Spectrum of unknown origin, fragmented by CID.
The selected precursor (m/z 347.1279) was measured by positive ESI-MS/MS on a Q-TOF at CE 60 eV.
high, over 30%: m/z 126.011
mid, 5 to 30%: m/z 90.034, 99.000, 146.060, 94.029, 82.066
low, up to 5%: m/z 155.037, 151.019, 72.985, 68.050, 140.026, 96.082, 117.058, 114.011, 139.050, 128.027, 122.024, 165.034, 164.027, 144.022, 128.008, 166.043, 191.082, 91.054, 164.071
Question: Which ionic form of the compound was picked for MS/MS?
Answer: [M+H]+
Question: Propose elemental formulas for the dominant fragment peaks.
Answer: 146.060 C9H8NO+; 126.011 C6H5ClN+; 94.029 C5H4NO+; 90.034 C6H4N+; 82.066 C5H8N+
Question: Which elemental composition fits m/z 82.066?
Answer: C5H8N+
Question: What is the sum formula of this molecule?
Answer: C17H19ClN4O2
Question: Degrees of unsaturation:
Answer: 10
Question: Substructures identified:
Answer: amide, tertiary amine, pyridine, piperidine, aryl chloride
Question: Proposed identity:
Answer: 4-({1-[(5-chloropyridin-2-yl)methyl]piperidin-4-yl}oxy)pyridine-2-carboxamide
Question: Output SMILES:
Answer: NC(=O)c1cc(OC2CCN(Cc3ccc(Cl)cn3)CC2)ccn1
